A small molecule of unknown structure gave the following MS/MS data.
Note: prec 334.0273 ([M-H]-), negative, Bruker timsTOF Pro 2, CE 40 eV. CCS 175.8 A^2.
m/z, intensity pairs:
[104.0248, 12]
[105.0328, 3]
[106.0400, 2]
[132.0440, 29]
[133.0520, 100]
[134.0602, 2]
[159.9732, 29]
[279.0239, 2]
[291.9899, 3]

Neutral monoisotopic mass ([M-H]-): 334.0273 + 1.0073 = 335.0346 Da
Accurate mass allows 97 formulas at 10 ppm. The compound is C14H11Cl2N5O (+1.5 ppm, 11 rings plus double bonds).
So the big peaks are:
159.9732 C6H4Cl2N-, loss of C8H6N4O
133.0520 C6H5N4-, loss of C8H5Cl2NO
132.0440 C8H6NO-, loss of C6H4Cl2N4
104.0248 C5H2N3-, loss of C9H8Cl2N2O
For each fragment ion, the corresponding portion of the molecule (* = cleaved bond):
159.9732 *Nc1ccc(Cl)c(Cl)c1
133.0520 *N(C)c1nccnc1C#N
104.0248 *c1nccnc1C#N
Note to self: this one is CN(CC(=O)Nc1ccc(Cl)c(Cl)c1)c1nccnc1C#N, C14H11Cl2N5O.
